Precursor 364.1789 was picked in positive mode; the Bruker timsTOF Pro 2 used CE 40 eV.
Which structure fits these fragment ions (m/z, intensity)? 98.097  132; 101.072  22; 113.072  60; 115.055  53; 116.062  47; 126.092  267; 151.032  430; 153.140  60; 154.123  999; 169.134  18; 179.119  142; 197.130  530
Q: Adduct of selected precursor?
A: [M+H]+
Q: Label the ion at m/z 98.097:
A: C6H12N+
Q: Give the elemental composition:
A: C19H26ClN3O2
Q: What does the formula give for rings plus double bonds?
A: 8
Q: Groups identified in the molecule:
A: alcohol; secondary amine; benzene ring; pyrazole; aryl chloride
Q: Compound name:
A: 4-{[({1-[(2-chlorophenyl)methyl]-3,5-dimethyl-1H-pyrazol-4-yl}methyl)amino]methyl}oxan-4-ol
Q: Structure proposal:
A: Cc1nn(Cc2ccccc2Cl)c(C)c1CNCC1(O)CCOCC1
